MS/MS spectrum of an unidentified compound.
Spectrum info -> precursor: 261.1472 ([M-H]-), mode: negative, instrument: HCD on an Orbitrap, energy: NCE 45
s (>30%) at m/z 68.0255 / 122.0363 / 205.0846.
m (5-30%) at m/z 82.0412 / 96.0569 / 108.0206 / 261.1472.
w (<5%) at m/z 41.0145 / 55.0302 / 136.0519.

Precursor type [M-H]-; M(neutral) = 261.1472 + 1.0073 = 262.1545 Da.
5 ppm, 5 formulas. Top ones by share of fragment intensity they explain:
C12H18N6O +1.0 ppm, 100%
C12H26N2S2 +2.8 ppm, 14%
C9H19FN6O2 -3.3 ppm, 40%
C17H20F2 +4.5 ppm, 12%
best_formula=C12H18N6O ppm_error=+1.0 rdbe=7
Consistent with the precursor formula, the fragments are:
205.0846 C8H9N6O-, loss of butene (C4H8)
122.0363 C5H4N3O-, loss of C7H13N3
108.0206 C4H2N3O-, loss of C8H15N3
96.0569 C4H6N3-, loss of C8H11N3O
82.0412 C3H4N3-, loss of C9H13N3O
68.0255 C2H2N3-, loss of C10H15N3O
Fragment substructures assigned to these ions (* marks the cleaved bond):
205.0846 *n1nc(C)cc1NC(=O)Cn1cncn1
122.0363 *C(=O)Nc1cc(C)nn1*
108.0206 *C(=O)Cn1cncn1
96.0569 *Nc1cc(C)nn1*
It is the C12H18N6O compound drawn as Cc1cc(NC(=O)Cn2cncn2)n(C(C)(C)C)n1.
